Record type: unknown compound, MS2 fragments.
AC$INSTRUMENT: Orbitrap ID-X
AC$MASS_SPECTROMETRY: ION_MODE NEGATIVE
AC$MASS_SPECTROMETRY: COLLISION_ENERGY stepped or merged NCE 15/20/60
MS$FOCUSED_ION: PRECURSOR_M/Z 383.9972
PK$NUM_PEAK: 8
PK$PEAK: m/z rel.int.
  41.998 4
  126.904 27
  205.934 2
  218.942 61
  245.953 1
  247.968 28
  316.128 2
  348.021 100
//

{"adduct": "[M+Cl]-", "neutral_mass": "349.0287", "precursor_ion": "C11H16ClIN3O2-", "neutral_losses": "ClH (hydrogen chloride) to 348.021", "formula": "C11H16IN3O2", "rdbe": "5", "smiles": "CC(C)(C)OC(=O)N1CCc2nc(I)[nH]c2C1"}
